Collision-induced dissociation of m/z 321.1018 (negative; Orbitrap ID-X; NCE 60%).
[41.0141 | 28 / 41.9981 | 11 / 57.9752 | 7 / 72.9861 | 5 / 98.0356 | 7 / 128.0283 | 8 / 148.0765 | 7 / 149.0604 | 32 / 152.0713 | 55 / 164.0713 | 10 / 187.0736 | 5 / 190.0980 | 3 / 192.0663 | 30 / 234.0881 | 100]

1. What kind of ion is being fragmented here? [M-H]-
2. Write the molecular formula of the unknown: C14H18N4O3S
3. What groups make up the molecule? amide, imide
4. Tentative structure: CCc1nnc(NC(=O)CN2C(=O)C3CCCCC3C2=O)s1
